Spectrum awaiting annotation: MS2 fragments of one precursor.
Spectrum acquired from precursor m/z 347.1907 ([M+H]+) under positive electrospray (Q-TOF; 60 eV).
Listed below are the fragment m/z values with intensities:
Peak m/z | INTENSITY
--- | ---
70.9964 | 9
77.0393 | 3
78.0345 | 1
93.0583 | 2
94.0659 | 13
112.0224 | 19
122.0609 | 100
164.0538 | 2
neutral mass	346.1827
precursor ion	C18H27N4OS+
fragments	122.0609 C7H8NO+; 112.0224 C5H6NS+; 94.0659 C6H8N+
formula	C18H26N4OS
rdbe	8
groups	amide; tertiary amine; piperidine; thiazole
smiles	Cc1nc(CN2CCC(CNC(=O)c3ccc(C)n3C)CC2)cs1
name	1,5-dimethyl-N-({1-[(2-methyl-1,3-thiazol-4-yl)methyl]piperidin-4-yl}methyl)-1H-pyrrole-2-carboxamide
